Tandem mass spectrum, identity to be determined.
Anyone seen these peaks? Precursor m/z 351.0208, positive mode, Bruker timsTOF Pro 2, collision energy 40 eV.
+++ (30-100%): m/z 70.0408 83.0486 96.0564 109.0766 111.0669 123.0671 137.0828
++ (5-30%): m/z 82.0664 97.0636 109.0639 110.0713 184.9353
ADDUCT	[M+H]+
NEUTRAL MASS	350.0127
FRAGMENTS	184.9353 C5H2BrN2O+; 137.0828 C6H9N4+; 123.0671 C5H7N4+; 111.0669 C4H7N4+; 110.0713 C5H8N3+; 96.0564 C4H6N3+; 70.0408 C2H4N3+
FORMULA	C12H11BrN6O2
GROUPS	tertiary amine; furan; aryl bromide
SMILES	CN1Cc2nncn2CC1c1nc(-c2ccc(Br)o2)no1
